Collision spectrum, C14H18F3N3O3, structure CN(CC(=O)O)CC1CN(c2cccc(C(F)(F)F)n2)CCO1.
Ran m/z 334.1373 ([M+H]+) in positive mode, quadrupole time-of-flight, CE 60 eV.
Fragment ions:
[74.0607, 129] (C3H8NO+); [78.0344, 178] (C5H4N+); [108.0252, 124]; [126.0153, 200] (C6H2F2N+); [128.0311, 596] (C6H4F2N+); [129.0402, 146]; [142.0466, 516]; [146.0216, 1000] (C6H3F3N+); [149.0514, 312] (C8H6FN2+); [155.0420, 428] (C7H5F2N2+); [169.0575, 714] (C8H7F2N2+); [175.0485, 240] (C7H6F3N2+); [181.0569, 134] (C9H7F2N2+); [187.0483, 156] (C8H6F3N2+); [189.0638, 487] (C8H8F3N2+); [201.0640, 148] (C9H8F3N2+)
CCS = 162.5
